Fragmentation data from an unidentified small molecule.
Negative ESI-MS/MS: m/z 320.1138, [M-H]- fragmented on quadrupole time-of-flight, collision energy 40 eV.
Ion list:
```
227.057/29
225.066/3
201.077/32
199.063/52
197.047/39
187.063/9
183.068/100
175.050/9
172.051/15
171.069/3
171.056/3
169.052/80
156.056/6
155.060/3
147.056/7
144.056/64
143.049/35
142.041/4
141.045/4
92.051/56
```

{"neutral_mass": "321.1226", "precursor_ion": "C17H14N5O2-", "fragments": "183.068 C10H7N4-, 169.052 C9H5N4-, 144.056 C8H6N3-", "formula": "C17H15N5O2", "rdbe": "13", "groups": "amide, benzene ring", "smiles": "[nH]1ncnc1-c1cccc(C(=O)NCC(=O)Nc2ccccc2)c1", "name": "N-phenyl-2-{[3-(1H-1,2,4-triazol-5-yl)phenyl]formamido}acetamide"}
